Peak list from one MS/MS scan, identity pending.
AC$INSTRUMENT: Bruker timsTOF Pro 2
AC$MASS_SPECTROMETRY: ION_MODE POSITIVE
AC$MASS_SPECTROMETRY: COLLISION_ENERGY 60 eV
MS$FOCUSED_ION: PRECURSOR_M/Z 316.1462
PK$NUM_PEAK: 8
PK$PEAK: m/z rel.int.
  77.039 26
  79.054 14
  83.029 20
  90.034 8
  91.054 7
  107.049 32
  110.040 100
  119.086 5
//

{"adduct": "[M+H]+", "formula": "C17H18FN3O2", "groups": "urea; benzene ring; pyridine; aryl fluoride", "smiles": "CC1CN(C(=O)NCc2ccc(F)cn2)Cc2ccccc2O1"}
